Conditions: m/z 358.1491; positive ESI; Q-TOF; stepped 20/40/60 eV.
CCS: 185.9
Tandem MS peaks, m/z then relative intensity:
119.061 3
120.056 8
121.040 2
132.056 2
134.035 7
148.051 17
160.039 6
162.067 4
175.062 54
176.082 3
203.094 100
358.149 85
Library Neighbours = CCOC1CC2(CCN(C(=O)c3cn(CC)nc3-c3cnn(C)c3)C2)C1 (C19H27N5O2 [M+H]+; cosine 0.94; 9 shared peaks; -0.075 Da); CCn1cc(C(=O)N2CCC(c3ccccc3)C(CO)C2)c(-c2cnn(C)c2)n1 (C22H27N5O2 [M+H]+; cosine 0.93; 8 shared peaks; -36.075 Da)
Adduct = [M+H]+
Candidate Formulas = C11H24ClN5O6 (+0.9 ppm), C16H23NO8 (-1.5 ppm), C15H18F3N5O2 (+1.6 ppm), C15H30Cl2NO2P (+7.6 ppm), C13H20FN7O2S (+9.8 ppm); 67 CHNOPSFCl formulas within 10 ppm
Formula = C15H18F3N5O2
Groups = amide, alcohol, pyrrolidine, pyrazole, trifluoromethyl
Smiles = CCn1cc(C(=O)N2CCC(O)(C(F)(F)F)C2)c(-c2cnn(C)c2)n1
